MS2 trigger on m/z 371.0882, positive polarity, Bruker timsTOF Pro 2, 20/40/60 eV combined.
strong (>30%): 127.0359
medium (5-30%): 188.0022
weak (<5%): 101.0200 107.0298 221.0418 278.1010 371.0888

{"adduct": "[M+H]+", "formula": "C16H16F2N2O4S", "smiles": "CNS(=O)(=O)c1cc(C(=O)N(Cc2ccc(F)cc2F)C2CC2)co1"}
